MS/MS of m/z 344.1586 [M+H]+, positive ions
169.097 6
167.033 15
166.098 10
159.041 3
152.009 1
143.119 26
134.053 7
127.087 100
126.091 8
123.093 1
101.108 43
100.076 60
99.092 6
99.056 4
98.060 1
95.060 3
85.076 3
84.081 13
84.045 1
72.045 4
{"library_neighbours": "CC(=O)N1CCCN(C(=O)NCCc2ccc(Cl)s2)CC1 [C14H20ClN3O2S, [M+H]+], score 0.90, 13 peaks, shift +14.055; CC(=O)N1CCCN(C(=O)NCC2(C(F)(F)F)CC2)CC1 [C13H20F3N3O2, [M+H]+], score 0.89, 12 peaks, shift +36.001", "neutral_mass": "343.1508", "candidate_formulas": "C16H20F3N3O2 (+1.6 ppm), C21H23ClFN (+3.0 ppm), C15H25ClF3NO2 (-3.7 ppm), C16H23F2N3OS (-4.9 ppm), C13H29NO5S2 (+7.6 ppm); 51 CHNOPSFCl formulas within 10 ppm", "formula": "C16H20F3N3O2", "smiles": "CC(=O)N1CCCN(C(=O)NCCc2cc(F)c(F)c(F)c2)CC1", "instrument": "Bruker timsTOF Pro 2", "collision_energy": "40 eV", "ccs": "168.3"}
